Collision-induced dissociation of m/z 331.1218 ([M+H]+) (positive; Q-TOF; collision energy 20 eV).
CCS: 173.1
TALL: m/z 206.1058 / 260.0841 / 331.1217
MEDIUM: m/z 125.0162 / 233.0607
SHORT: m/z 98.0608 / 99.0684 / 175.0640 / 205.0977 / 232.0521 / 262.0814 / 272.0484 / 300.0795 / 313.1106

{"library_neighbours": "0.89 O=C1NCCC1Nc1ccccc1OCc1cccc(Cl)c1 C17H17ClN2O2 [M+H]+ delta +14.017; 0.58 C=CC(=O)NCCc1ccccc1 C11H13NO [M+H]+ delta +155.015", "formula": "C18H19ClN2O2", "rdbe": "10", "smiles": "N(c1ccccc1OCc1cccc(Cl)c1)C1CCN(C)C1=O"}
